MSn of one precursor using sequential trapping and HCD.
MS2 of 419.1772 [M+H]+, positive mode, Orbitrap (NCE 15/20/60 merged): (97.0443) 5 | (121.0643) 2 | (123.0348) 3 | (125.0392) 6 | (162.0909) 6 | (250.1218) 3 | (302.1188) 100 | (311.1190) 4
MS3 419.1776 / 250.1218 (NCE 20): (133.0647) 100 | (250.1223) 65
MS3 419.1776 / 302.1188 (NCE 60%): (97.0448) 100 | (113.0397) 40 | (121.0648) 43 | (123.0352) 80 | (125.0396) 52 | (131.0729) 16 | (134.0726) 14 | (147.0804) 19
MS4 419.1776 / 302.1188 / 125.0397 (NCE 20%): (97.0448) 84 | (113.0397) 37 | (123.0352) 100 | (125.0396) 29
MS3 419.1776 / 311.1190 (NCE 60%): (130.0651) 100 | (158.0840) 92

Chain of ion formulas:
C25H24FN2O3+, minus C8H8FNO2 gives C17H16NO+
C25H24FN2O3+, minus C8H7N gives C17H17FNO3+, minus C10H11NO2 gives C7H6FO+
C25H24FN2O3+, minus C7H8O gives C18H16FN2O2+
1. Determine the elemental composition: C25H23FN2O3
2. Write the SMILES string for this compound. COc1ccc(C(CNC(=O)COc2ccc(F)cc2)c2c[nH]c3ccccc23)cc1
